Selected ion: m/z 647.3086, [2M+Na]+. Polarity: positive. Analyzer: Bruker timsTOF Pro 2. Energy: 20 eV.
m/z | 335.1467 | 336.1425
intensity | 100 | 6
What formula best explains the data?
C17H20N4O2
From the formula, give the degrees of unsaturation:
10
